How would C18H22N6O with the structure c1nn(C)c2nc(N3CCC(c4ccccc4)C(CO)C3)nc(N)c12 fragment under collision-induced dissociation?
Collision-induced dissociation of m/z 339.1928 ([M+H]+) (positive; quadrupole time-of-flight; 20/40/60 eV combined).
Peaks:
91.055 (4, C7H7+), 115.055 (3, C9H7+), 121.051 (3), 129.070 (5, C10H9+), 135.067 (4, C6H7N4+), 148.062 (21, C6H6N5+), 177.089 (15, C7H9N6+), 191.104 (45, C8H11N6+), 203.104 (3, C9H11N6+), 217.120 (20, C10H13N6+), 321.183 (4, C18H21N6+), 339.193 (100, C18H23N6O+)
